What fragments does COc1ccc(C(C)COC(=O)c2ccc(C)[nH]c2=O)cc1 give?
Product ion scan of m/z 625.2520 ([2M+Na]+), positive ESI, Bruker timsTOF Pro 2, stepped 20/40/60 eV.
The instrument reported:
ProductMz	abundance %
324.121	100
176.032	19
158.022	7
149.097	3
CCS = 245.0
